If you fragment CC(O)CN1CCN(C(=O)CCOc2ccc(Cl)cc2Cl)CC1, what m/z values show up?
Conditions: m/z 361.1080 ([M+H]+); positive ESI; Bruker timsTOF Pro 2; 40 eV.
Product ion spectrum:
145.134 ... 100% / 127.123 ... 69% / 174.972 ... 56% / 124.076 ... 28% / 98.097 ... 26% / 84.081 ... 21% / 156.102 ... 21% / 100.076 ... 17% / 102.091 ... 14% / 286.039 ... 12% / 216.982 ... 11%
